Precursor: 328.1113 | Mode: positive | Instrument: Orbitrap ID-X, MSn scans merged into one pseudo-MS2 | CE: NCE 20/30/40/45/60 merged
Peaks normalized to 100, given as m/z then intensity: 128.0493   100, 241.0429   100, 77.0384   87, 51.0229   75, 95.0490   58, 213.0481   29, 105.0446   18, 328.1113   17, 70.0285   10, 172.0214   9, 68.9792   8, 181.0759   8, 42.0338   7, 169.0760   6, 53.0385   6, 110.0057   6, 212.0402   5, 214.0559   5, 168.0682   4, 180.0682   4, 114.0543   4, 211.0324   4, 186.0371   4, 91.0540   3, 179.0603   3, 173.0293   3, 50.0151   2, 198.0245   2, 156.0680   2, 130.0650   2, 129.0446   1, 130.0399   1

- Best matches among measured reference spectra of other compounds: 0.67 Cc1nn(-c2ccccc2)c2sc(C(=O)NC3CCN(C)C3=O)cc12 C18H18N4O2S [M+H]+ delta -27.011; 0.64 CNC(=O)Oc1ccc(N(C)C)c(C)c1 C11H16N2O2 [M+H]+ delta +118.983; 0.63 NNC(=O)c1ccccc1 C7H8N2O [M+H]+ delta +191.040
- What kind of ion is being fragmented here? [M+H]+
- Exact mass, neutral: 327.1041
- What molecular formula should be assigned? C17H17N3O2S
- Which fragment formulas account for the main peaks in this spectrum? 241.0429 C13H9N2OS+; 213.0481 C12H9N2S+; 212.0402 C12H8N2S+; 77.0384 C6H5+; 70.0285 C3H4NO+; 53.0385 C4H5+; 51.0229 C4H3+; 42.0338 C2H4N+
- What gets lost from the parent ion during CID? C4H9NO (morpholine) to 241.0429
- Motif-indicating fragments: 77.0384 = phenyl
- Suggested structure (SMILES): Cc1nn(-c2ccccc2)c2sc(C(=O)N3CCOCC3)cc12
